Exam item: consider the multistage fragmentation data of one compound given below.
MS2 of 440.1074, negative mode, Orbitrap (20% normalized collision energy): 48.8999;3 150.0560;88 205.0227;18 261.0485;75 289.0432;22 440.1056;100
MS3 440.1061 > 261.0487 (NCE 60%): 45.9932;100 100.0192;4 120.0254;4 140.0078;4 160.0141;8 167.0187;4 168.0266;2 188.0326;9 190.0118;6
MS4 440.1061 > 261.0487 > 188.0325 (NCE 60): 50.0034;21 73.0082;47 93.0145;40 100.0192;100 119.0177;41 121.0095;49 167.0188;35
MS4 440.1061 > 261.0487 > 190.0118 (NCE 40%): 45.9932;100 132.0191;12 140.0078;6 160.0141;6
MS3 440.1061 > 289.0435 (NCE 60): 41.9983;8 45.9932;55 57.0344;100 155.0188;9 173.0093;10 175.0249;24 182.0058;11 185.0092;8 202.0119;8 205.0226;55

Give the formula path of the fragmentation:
C19H17F3N3O6- -(C9H9NO3)-> C10H8F3N2O3- -(C2H3NO2)-> C8H5F3NO-
C19H17F3N3O6- -(C9H9NO3)-> C10H8F3N2O3- -(C3H5NO)-> C7H3F3NO2-
{"adduct": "[M-H]-", "formula": "C19H18F3N3O6", "class": "Benzene and substituted derivatives / Anilides", "smiles": "CC(=O)Nc1ccc(OCC(C)(O)C(=O)Nc2ccc([N+](=O)[O-])c(C(F)(F)F)c2)cc1", "name": "Andarine"}
